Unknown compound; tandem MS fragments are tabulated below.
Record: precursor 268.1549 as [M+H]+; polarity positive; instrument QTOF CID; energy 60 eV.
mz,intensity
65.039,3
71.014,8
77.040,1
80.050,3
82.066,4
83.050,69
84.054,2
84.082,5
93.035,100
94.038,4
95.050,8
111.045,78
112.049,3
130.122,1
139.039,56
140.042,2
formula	C14H21NO4
smiles	CCOCC1CCN(Cc2cc(C)c(C(=O)O)o2)C1
